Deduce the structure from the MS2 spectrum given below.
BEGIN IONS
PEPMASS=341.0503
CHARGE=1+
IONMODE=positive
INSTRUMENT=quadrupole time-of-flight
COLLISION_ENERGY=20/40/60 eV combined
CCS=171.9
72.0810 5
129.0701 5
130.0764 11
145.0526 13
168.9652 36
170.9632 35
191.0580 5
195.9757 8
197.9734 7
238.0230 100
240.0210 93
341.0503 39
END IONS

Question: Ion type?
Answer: [M+H]+
Question: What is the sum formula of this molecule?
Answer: C14H17BrN2O3
Question: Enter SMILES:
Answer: O=C(O)CNC(=O)C(c1cccc(Br)c1)N1CCCC1
